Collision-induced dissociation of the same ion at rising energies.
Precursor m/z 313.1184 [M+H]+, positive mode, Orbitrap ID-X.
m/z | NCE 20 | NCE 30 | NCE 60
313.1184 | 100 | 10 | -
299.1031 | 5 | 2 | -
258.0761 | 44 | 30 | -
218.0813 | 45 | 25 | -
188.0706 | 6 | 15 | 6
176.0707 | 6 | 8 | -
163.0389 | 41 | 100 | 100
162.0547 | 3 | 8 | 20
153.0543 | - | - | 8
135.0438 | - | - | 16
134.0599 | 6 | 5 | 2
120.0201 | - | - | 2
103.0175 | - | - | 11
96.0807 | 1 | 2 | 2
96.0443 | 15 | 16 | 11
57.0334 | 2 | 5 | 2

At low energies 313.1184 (C17H17N2O4+) dominates the spectrum; 163.0389 (C9H7O3+) does so at high energies.
Main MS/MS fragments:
218.0813 C12H12NO3+, 188.0706 C11H10NO2+, 163.0389 C9H7O3+, 162.0547 C9H8NO2+, 135.0438 C8H7O2+, 103.0175 C7H3O+, 96.0443 C5H6NO+
Suggest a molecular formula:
C17H16N2O4
What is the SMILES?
COC(=O)c1ccc(C(=O)N2CC(Oc3cccnc3)C2)cc1
